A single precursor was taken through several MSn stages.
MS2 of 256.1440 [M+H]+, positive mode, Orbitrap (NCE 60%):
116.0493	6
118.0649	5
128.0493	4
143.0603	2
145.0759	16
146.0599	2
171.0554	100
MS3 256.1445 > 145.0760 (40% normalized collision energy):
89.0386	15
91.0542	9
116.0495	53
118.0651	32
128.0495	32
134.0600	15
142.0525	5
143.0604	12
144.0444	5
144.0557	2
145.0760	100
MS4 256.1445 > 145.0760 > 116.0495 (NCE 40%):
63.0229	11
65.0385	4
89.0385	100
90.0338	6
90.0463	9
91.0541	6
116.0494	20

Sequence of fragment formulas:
C15H18N3O+ -(C6H9NO)-> C9H9N2+ -(CH3N)-> C8H6N+
Question: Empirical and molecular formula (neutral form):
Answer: C15H17N3O
Question: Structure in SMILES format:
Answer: O=C(Nc1cnc2ccccc2c1)NC1CCCC1
